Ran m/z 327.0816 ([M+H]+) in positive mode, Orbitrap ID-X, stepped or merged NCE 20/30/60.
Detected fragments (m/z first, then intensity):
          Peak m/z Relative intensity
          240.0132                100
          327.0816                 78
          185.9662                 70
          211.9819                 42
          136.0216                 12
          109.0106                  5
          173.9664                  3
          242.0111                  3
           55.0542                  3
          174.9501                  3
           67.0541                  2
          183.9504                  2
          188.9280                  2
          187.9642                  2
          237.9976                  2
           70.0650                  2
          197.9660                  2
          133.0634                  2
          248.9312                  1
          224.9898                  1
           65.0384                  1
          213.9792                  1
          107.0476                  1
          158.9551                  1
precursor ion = C13H20BrN4O+
fragments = 240.0132 C9H11BrN3+, 211.9819 C7H7BrN3+, 185.9662 C5H5BrN3+, 173.9664 C4H5BrN3+
formula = C13H19BrN4O
groups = alcohol, tertiary amine, aniline nitrogen, piperidine, pyrrolidine, pyrimidine, aryl bromide
smiles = OC1CCN(C2CCN(c3ncc(Br)cn3)CC2)C1
name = 1-[1-(5-Bromopyrimidin-2-yl)piperidin-4-yl]pyrrolidin-3-ol
